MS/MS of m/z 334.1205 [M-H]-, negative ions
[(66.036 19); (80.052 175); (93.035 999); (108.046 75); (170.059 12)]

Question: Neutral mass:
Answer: 335.1270
Question: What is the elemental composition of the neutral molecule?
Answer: C19H17N3O3
Question: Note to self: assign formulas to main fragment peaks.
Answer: 108.046 C6H6NO-, 93.035 C6H5O-, 80.052 C5H6N-
Question: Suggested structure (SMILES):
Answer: Cn1ccc(C(=O)NCc2ccnc(Oc3ccccc3)c2)cc1=O
Question: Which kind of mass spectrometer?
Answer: Bruker timsTOF Pro 2
Question: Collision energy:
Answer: 60 eV
Question: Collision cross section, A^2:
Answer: 190.0
